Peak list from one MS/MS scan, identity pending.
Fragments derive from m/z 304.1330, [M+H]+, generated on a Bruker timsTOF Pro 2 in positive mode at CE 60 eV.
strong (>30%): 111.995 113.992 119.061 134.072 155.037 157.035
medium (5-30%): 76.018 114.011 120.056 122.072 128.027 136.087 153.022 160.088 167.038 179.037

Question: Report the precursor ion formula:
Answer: C15H19ClN5+
Question: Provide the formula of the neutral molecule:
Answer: C15H18ClN5
Question: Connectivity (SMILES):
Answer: Clc1ccc(N2CCCC(c3nncn3C3CC3)C2)nc1
